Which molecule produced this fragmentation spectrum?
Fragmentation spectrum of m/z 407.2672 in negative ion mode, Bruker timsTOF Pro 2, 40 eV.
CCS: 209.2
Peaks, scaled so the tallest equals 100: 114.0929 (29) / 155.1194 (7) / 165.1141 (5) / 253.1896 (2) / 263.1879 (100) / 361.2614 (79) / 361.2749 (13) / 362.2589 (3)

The [M+HCOO]- assignment implies a neutral mass of 407.2672 - 44.9982 = 362.2690 Da.
Neutral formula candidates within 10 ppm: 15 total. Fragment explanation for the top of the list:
C17H35FN4O3 -0.9 ppm, 67%
C20H34N4O2 +2.3 ppm, 100%
C20H42OS2 +3.6 ppm, 75%
C19H38O6 +6.0 ppm, 77%
C13H31FN10O +6.5 ppm, 98%
Most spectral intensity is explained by C20H34N4O2; it sits at +2.3 ppm with RDBE 6.
What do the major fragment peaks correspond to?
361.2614 C20H33N4O2-, loss of formic acid from the adduct (CH2O2)
263.1879 C14H23N4O-, loss of C7H12O3
165.1141 C8H13N4-, loss of C13H22O4
155.1194 C8H15N2O-, loss of C13H20N2O3
114.0929 C6H12NO-, loss of C15H23N3O3
Rough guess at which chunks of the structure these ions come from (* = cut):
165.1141 *NC1CN(*)CC1c1cnn(C)c1
114.0929 *NC(=O)CC(C)(C)C
Correct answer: Cn1cc(C2CN(C(=O)CC(C)(C)C)CC2NC(=O)CC(C)(C)C)cn1 with formula C20H34N4O2
Record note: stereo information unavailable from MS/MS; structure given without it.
